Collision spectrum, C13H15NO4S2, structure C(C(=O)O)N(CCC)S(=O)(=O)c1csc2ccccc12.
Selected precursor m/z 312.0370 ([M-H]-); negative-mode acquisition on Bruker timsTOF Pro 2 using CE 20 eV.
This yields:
133.0118 : 48 (C8H5S-)
196.9736 : 100 (C8H5O2S2-)
204.0848 : 7
254.0315 : 8 (C11H12NO2S2-)
268.0473 : 8 (C12H14NO2S2-)
312.0371 : 20 (C13H14NO4S2-)
Ion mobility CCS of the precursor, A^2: 169.6
